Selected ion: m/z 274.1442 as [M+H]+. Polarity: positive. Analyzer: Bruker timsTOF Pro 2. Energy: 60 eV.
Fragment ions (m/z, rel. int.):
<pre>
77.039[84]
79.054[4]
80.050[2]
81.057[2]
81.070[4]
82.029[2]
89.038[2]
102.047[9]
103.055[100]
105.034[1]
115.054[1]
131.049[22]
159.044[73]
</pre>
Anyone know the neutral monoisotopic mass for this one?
273.1365
Assign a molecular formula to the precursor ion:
C16H20NO3+
Which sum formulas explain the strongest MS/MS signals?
159.044 C10H7O2+, 131.049 C9H7O+, 103.055 C8H7+, 102.047 C8H6+, 81.070 C6H9+, 79.054 C6H7+, 77.039 C6H5+
Loss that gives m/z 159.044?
C6H13NO
Which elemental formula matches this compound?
C16H19NO3
Groups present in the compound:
amide; alcohol; benzene ring; pyrrolidine; furan
Structure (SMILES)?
Cc1oc2ccccc2c1C(=O)N1CC(C)C(CO)C1
